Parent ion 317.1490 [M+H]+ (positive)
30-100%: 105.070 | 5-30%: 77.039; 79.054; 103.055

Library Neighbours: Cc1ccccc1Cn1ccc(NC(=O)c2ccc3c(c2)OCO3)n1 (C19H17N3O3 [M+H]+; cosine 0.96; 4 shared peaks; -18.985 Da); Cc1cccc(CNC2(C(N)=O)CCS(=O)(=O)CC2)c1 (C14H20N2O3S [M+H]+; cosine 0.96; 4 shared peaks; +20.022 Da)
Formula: C17H20N2O4
Smiles: CCOC(=O)CN(Cc1ccc(C)cc1)C(=O)c1cc(C)on1
Instrument: Bruker timsTOF Pro 2
Collision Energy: stepped 20/40/60 eV
Ccs: 178.8
